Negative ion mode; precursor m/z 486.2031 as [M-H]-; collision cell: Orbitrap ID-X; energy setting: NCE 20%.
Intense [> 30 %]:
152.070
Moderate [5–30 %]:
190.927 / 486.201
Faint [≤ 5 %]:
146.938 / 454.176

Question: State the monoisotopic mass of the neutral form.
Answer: 487.2107
Question: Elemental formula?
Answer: C28H29N3O5
Question: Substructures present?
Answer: ester; lactam; ketone; methoxy; benzene ring; pyridine
Question: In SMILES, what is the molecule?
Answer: COC(=O)c1[nH]c(C)c(C(O)=C2C(=O)C(=O)N(Cc3cccnc3)C2c2ccc(C(C)C)cc2)c1C
